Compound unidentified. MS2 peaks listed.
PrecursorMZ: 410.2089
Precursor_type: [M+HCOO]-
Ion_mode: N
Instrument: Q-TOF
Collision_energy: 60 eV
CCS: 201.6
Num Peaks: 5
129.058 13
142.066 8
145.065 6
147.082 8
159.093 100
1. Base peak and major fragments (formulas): 159.093 C10H11N2-, 147.082 C10H11O-, 145.065 C10H9O-, 142.066 C10H8N-, 129.058 C9H7N-
2. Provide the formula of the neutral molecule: C22H27N3O2
3. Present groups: alcohol, urea, benzene ring, indole
4. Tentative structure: CC(CO)(CNC(=O)NCCc1c[nH]c2ccccc12)Cc1ccccc1
5. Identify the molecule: 1-(2-benzyl-3-hydroxy-2-methylpropyl)-3-[2-(1H-indol-3-yl)ethyl]urea
